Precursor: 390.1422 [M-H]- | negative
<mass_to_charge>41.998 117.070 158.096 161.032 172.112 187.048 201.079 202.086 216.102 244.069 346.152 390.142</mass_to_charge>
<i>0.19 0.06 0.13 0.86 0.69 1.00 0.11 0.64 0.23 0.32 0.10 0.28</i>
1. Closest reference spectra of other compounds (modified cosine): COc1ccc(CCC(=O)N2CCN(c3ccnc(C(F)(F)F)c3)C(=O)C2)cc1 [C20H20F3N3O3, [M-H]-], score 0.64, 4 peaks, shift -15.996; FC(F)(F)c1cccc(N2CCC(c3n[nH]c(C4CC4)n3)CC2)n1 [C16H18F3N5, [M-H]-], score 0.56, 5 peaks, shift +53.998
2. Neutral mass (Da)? 391.1508
3. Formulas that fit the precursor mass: C12H22ClN9O4 (+2.9 ppm), C20H20F3N3O2 (-3.3 ppm), C18H28ClFNO3P (+3.9 ppm), C15H32ClFNO3PS (-4.7 ppm), C14H27F2NO7S (+4.7 ppm); 55 CHNOPSFCl formulas within 5 ppm
4. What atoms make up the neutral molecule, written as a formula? C20H20F3N3O2
5. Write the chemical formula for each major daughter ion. 187.048 C8H6F3N2-; 172.112 C12H14N-; 161.032 C6H4F3N2-
6. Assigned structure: CCC(C(=O)N1CCN(c2ccnc(C(F)(F)F)c2)C(=O)C1)c1ccccc1
7. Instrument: Orbitrap ID-X
8. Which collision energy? NCE 30%
